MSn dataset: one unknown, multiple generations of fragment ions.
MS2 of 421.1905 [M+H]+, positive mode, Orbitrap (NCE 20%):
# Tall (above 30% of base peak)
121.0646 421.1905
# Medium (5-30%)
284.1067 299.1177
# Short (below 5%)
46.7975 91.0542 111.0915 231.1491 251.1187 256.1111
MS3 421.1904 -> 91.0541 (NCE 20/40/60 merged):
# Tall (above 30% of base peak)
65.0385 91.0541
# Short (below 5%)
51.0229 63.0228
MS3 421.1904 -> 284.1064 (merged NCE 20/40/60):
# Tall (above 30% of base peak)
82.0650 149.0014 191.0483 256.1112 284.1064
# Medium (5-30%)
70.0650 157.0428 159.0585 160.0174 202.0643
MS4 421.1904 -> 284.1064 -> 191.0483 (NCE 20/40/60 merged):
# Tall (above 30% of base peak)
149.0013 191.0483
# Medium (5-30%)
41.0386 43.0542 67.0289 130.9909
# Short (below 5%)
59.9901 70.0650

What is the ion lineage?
C20H29N4O4S+ -(C13H22N4O4S)-> C7H7+
C20H29N4O4S+ -(C8H11NO)-> C12H18N3O3S+ -(C6H7N)-> C6H11N2O3S+
Suggest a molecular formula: C20H28N4O4S
Assigned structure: S(=O)(=O)(c1cn(C(C)C)cn1)N1CCC(C(=O)NCc2ccccc2OC)CC1
Q: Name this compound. N-[(2-METHOXYPHENYL)METHYL]-1-{[1-(PROPAN-2-YL)-1H-IMIDAZOL-4-YL]SULFONYL}PIPERIDINE-4-CARBOXAMIDE
